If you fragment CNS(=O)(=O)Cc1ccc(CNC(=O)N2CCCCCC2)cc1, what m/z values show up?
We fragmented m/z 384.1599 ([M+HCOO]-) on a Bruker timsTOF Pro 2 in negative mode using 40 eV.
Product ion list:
|n|mz|Int.|
|---|---|---|
|1|92.989|887|
|2|93.997|101|
|3|132.082|990|
|4|141.104|260|
|5|196.044|216|
|6|239.049|309|
|7|243.151|56|
|8|338.154|999|
